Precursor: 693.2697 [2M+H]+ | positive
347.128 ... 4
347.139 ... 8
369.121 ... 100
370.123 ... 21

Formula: C16H18F4N2O2. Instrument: Bruker timsTOF Pro 2. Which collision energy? stepped 20/40/60 eV. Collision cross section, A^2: 235.2.
